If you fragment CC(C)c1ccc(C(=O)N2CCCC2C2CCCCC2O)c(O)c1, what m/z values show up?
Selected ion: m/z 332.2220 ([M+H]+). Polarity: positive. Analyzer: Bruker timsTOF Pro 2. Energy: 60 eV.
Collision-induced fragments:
Ion m/z = 67.055 70.065 77.039 79.054 81.070 84.081 91.054 93.070 105.070 107.049 107.086 115.055 117.069 119.049 120.057 135.081 148.052 152.144 163.076 170.154
RA = 4 16 9 12 5 6 22 10 5 8 6 6 3 16 45 5 70 38 100 3
